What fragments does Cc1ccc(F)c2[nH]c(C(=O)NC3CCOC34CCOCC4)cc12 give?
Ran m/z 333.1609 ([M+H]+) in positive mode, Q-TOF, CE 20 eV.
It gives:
SMALL, below 5%: 315.152, 122.097, 110.097, 128.107
MEDIUM, 5-30%: 158.118, 97.065, 123.081, 176.051, 303.151, 95.086, 150.071
LARGE, above 30% of base peak: 333.162, 193.078, 141.092, 140.107
